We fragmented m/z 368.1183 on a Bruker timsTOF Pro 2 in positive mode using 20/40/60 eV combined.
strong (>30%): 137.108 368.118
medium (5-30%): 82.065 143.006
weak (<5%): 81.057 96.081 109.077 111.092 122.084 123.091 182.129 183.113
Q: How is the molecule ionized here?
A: [M+H]+
Q: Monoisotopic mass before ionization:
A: 367.1099
Q: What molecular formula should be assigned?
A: C17H19ClFN3O3
Q: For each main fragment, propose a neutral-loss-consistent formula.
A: 182.129 C9H16N3O+, 143.006 C7H5ClF+, 137.108 C8H13N2+, 123.091 C7H11N2+
Q: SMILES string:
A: Cc1nn(C)c(C)c1C(C)C(=O)NC(C(=O)O)c1ccc(Cl)c(F)c1
